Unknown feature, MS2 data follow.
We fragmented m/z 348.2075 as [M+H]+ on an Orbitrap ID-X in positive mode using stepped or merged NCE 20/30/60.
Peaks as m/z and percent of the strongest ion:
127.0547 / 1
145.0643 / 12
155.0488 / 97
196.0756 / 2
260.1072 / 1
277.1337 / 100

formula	C22H25N3O
smiles	Cn1cccc1C(CNC(=O)c1ccc2ccccc2c1)N1CCCC1
